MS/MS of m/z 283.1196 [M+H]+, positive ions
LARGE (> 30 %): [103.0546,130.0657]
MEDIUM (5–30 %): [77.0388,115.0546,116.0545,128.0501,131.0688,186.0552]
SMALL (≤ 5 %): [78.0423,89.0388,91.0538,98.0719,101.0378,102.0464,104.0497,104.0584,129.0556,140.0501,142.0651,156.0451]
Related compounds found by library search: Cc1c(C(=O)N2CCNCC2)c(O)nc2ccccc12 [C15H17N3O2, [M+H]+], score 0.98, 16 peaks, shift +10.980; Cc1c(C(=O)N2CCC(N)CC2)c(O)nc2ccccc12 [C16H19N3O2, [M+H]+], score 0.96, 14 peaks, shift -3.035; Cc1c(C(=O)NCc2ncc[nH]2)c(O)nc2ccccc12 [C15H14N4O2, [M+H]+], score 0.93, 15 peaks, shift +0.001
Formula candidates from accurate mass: C15H14N4O2 (+2.3 ppm), C15H22OS2 (+4.0 ppm), C7H19ClN8S (-6.6 ppm); 25 CHNOPSFCl formulas within 10 ppm
Based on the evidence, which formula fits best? C15H14N4O2
Precursor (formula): C15H15N4O2+
What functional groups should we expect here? amide, benzene ring, pyridine, pyrazole
Q: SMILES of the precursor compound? Cc1c(C(=O)Nc2cnn(C)c2)c(O)nc2ccccc12
Proposed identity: 2-hydroxy-4-methyl-N-(1-methyl-1H-pyrazol-4-yl)quinoline-3-carboxamide
Instrument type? Bruker timsTOF Pro 2
CE: 60 eV
Collision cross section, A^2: 167.9
